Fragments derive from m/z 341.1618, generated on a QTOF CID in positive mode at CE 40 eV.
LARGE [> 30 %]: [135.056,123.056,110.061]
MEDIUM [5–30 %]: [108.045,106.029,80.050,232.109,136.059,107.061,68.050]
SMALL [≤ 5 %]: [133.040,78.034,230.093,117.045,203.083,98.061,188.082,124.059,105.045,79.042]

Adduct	[M+H]+
Formula	C18H20N4O3
Groups	amide; pyridine
Smiles	Cc1noc(C)c1CN(Cc1c(C)noc1C)C(=O)c1cccnc1
